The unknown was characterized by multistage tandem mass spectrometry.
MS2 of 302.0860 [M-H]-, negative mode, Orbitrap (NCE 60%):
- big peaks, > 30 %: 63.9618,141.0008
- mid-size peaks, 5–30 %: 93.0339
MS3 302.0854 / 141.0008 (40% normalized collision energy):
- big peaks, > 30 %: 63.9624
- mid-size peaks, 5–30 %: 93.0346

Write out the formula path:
C16H16NO3S-, minus C10H11NO gives C6H5O2S-
formula	C16H17NO3S
smiles	Cc1ccccc1NC(=O)CCS(=O)(=O)c1ccccc1
